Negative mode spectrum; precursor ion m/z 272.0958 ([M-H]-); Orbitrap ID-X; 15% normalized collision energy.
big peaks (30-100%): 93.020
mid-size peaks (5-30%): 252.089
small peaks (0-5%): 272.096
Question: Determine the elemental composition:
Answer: C13H12FN5O
Question: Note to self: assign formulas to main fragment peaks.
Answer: 252.089 C13H10N5O-, 93.020 C3HN4-
Question: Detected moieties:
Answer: amide; nitrile; benzene ring; aryl fluoride
Question: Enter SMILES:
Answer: CN(Cc1ccccc1F)C(=O)Cn1cnc(C#N)n1
